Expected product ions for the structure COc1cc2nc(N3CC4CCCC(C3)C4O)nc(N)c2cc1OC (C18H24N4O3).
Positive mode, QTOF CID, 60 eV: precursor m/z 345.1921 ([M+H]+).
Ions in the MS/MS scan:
[160.0755, 79]
[177.0706, 87]
[189.0782, 141] (C9H9N4O+)
[204.0770, 124] (C10H10N3O2+)
[205.0738, 168] (C9H9N4O2+)
[217.0732, 610] (C10H9N4O2+)
[233.1041, 156] (C11H13N4O2+)
[272.1639, 87]
[300.1594, 78]
[301.1670, 192] (C16H21N4O2+)
[327.1464, 129]
[329.1609, 999] (C17H21N4O3+)
Ion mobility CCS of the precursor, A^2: 188.3
